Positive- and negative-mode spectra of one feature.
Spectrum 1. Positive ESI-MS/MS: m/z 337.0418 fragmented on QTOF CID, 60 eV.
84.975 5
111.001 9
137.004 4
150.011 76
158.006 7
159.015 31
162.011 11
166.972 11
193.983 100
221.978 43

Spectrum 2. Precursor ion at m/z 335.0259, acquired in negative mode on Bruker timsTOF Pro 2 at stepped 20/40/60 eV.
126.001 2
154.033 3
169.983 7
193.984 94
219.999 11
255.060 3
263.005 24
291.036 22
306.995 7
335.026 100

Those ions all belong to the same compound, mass 336.0345 from 337.0418 as [M+H]+; 336.0332 from 335.0259 as [M-H]-.
FORMULA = C15H13ClN2O3S
FRAGMENTS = from the [M-H]- precursor, 306.995 C13H8ClN2O3S-, 291.036 C14H12ClN2OS-, 263.005 C12H8ClN2OS-, 255.060 C14H11N2OS-, 193.984 C9H5ClNS-
SMILES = c1cc(-c2nc(C(=O)NC3(C(=O)O)CCC3)cs2)ccc1Cl
NAME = 1-[2-(4-chlorophenyl)-1,3-thiazole-4-amido]cyclobutane-1-carboxylic acid
